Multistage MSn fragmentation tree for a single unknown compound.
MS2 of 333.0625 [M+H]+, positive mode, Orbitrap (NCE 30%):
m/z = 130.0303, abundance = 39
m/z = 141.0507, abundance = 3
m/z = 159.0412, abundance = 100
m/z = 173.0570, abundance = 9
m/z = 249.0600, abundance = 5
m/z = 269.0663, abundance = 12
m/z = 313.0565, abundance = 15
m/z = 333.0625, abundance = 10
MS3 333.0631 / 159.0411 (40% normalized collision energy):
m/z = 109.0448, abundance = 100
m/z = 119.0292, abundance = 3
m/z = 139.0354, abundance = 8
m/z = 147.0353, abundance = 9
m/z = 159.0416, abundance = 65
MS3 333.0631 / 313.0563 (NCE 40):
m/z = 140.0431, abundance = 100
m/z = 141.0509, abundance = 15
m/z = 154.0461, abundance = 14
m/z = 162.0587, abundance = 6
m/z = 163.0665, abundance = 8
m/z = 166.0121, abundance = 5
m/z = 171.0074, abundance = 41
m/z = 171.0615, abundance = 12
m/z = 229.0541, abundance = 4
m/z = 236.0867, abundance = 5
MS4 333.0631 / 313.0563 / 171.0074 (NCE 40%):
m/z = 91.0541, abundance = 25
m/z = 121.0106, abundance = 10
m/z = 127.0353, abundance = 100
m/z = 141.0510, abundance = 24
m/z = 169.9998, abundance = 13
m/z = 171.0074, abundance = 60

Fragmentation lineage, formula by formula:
C12H12F3N4O2S+, minus C4H6N4O2S gives C8H6F3+
C12H12F3N4O2S+, minus FH gives C12H11F2N4O2S+, minus C4H6N4O2 gives C8H5F2S+
Write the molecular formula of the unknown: C12H11F3N4O2S
Any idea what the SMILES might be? COC(=O)Nc1nc(SCc2cccc(C(F)(F)F)c2)n[nH]1
